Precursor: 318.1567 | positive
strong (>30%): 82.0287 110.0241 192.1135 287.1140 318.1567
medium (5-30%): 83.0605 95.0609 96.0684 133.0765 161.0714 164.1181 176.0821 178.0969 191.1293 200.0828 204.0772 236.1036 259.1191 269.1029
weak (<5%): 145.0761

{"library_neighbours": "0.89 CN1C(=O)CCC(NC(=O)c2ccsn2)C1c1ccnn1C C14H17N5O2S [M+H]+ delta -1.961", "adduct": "[M+H]+", "formula": "C15H19N5O3", "fragments": "287.1140 C14H15N4O3+, 192.1135 C10H14N3O+, 110.0241 C5H4NO2+", "neutral_losses": "CH5N (methylamine) to 287.1140", "smiles": "Cc1cc(C(=O)NC2CCC(=O)N(C)C2c2ccnn2C)on1", "instrument": "Bruker timsTOF Pro 2", "collision_energy": "stepped 20/40/60 eV", "ccs": "178.4"}
